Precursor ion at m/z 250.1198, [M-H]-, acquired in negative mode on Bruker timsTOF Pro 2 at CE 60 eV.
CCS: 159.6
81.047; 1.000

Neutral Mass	251.1270
Candidate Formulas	C12H17N3O3 (+0.3 ppm), C10H19F2N3S (+1.2 ppm), C7H18ClN7O (+3.7 ppm), C10H22NO4P (-6.2 ppm), C12H20ClF2N (+7.3 ppm); 8 CHNOPSFCl formulas within 10 ppm
Formula	C12H17N3O3
Precursor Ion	C12H16N3O3-
Fragments	81.047 C4H5N2-
Smiles	Cc1cnn(CCC(=O)NC2CC(C(=O)O)C2)c1
